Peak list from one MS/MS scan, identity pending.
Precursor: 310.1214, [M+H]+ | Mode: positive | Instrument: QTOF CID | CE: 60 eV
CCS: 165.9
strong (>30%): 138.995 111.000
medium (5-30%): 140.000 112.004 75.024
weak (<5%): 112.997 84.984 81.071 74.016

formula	C16H20ClNO3
smiles	CCOC(=O)C1(NC(=O)c2ccccc2Cl)CCCCC1
